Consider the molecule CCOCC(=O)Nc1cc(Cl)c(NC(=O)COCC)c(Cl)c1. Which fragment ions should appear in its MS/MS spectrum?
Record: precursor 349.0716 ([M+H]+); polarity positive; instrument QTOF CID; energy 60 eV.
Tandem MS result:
106.052 [347], 119.061 [192], 132.065 [173], 141.022 [521], 142.030 [333], 154.030 [999], 159.973 [216], 165.021 [244], 166.029 [359], 173.989 [193], 182.024 [458], 200.994 [279]
CCS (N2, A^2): 184.5
